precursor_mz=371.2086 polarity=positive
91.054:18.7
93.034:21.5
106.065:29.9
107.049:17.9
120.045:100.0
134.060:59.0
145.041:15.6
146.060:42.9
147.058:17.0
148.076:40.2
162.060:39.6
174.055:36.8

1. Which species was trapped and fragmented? [M+H]+
2. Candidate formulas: C20H26N4O3 (+2.2 ppm), C12H30N6O5S (+4.0 ppm), C19H30O7 (+5.9 ppm); 56 CHNOPSFCl formulas within 10 ppm
3. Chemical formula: C20H26N4O3
4. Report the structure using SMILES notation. CCC(CC)NC(=O)C1CN(Cc2noc(C3CC3)n2)c2ccccc2O1
5. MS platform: Bruker timsTOF Pro 2
6. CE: 60 eV
7. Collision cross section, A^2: 184.1
